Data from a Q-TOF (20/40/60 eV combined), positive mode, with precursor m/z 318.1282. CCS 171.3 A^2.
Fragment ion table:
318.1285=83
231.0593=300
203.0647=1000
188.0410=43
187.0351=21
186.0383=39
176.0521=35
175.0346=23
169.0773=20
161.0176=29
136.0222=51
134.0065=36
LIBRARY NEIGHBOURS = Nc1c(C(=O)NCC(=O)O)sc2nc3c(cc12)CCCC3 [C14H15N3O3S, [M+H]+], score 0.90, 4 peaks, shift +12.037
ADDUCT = [M+H]+
FORMULA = C16H19N3O2S
FRAGMENTS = 231.0593 C12H11N2OS+; 203.0647 C11H11N2S+; 188.0410 C10H8N2S+; 186.0383 C11H8NS+; 136.0222 C7H6NS+
GROUPS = amide; benzene ring; morpholine; pyrrolidine; thiazole
SMILES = c1(N2CCCC2C(=O)N2CCOCC2)nc2ccccc2s1
